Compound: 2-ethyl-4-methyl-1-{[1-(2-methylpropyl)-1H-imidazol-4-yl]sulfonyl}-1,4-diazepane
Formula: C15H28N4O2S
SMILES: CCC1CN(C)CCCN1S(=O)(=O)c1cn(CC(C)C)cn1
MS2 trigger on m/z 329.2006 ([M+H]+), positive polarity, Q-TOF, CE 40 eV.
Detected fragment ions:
strong (>30%): 187.0546 188.0518
medium (5-30%): 72.0819 [C4H10N+] 84.0816 [C5H10N+] 86.0970 [C5H12N+] 98.0973 [C6H12N+] 100.1127 [C6H14N+] 130.9919 [C3H3N2O2S+] 141.1398 [C8H17N2+] 171.0599 [C7H11N2OS+] 205.0651 216.0810 [C8H14N3O2S+] 244.1125 [C10H18N3O2S+] 329.2013 [C15H29N4O2S+]
weak (<5%): 85.0890 [C5H11N+] 99.0922 [C5H11N2+] 160.0186 204.0805 230.0968 [C9H16N3O2S+] 275.1540 [C11H23N4O2S+]
